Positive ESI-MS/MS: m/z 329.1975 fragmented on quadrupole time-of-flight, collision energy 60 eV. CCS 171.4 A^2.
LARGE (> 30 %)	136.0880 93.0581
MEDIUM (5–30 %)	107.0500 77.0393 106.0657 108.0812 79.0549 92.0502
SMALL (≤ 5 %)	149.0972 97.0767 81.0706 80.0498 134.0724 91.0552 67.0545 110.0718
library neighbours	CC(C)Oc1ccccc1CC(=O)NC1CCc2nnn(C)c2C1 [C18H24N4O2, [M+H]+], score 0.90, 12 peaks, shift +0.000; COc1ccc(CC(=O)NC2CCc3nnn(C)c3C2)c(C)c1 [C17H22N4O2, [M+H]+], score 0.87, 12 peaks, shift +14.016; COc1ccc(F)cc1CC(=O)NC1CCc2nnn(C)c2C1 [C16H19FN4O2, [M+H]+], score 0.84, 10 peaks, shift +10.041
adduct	[M+H]+
neutral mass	328.1899
formula	C18H24N4O2
precursor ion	C18H25N4O2+
fragments	136.0880 C7H10N3+, 108.0812 C7H10N+, 107.0500 C7H7O+, 106.0657 C7H8N+, 93.0581 C6H7N+, 92.0502 C6H6N+, 79.0549 C6H7+, 77.0393 C6H5+
rdbe	9
groups	amide; benzene ring
smiles	C1Cc2nnn(C)c2CC1NC(=O)Cc1cccc(OCCC)c1
